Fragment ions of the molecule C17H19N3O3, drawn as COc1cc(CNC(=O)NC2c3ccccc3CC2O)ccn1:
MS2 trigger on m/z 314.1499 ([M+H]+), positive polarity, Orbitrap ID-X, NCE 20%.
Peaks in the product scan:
- S (> 30 %): 165.0660 [C8H9N2O2+] 314.1501 [C17H20N3O3+]
- M (5–30 %): 182.0926 [C8H12N3O2+] 133.0649 [C9H9O+] 150.0914 [C9H12NO+]
